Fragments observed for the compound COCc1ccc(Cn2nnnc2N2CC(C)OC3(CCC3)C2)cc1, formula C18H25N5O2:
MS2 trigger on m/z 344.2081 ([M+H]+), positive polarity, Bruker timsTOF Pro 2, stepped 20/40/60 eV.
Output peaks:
77.0387 : 6 <C6H5+>
79.0543 : 7 <C6H7+>
91.0546 : 30 <C7H7+>
103.0546 : 13 <C8H7+>
105.0703 : 31 <C8H9+>
119.0497 : 16 <C8H7O+>
135.0810 : 100 <C9H11O+>
344.2087 : 23 <C18H26N5O2+>
CCS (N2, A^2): 181.1
